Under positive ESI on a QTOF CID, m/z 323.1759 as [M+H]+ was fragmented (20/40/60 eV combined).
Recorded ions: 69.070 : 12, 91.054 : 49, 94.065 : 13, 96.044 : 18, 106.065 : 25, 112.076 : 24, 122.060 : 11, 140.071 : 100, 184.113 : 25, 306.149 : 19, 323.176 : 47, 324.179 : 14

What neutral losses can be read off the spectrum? H3N (ammonia) to 306.149
Give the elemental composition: C20H22N2O2
Translate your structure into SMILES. CC1CC(C(=O)Nc2ccccc2Cc2ccccc2)CC(=O)N1
